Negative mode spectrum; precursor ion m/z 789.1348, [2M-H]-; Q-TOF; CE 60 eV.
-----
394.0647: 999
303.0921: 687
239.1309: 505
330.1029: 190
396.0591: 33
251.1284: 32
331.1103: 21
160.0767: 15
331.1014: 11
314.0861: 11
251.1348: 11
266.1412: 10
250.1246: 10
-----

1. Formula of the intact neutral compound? C15H17N5O4S2
2. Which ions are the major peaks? 394.0647 C15H16N5O4S2-; 303.0921 C14H15N4O2S-
3. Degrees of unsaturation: 10
4. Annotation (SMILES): CC(C)c1nnc2ccc(NS(=O)(=O)c3ccc(S(N)(=O)=O)cc3)cn12
